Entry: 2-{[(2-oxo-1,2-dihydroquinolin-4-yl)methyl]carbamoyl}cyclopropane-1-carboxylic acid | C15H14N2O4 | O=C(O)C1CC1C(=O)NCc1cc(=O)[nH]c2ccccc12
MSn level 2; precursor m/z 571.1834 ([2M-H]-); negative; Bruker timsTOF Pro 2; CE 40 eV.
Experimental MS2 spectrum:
{171.056   3; 173.072   6; 223.088   2; 241.099   26; 285.089   100}
Collision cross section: 214.5
